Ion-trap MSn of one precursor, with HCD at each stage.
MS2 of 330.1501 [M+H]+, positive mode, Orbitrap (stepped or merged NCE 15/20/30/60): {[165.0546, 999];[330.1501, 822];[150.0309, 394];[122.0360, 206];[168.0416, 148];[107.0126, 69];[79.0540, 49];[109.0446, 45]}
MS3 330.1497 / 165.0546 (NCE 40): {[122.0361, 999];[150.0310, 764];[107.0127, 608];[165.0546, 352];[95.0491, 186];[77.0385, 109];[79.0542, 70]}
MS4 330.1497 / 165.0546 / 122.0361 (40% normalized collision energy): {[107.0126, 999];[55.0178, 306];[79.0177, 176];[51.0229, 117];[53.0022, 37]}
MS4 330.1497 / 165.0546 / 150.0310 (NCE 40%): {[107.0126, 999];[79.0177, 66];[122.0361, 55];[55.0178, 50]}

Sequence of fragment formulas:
C19H21FNO3+, minus C10H12FN gives C9H9O3+, minus C2H3O gives C7H6O2+
C19H21FNO3+, minus C10H12FN gives C9H9O3+, minus CH3 gives C8H6O3+
1. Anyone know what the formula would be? C19H20FNO3
2. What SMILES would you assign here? COc1cccc(OC)c1C(=O)N1CCC(c2cccc(F)c2)C1
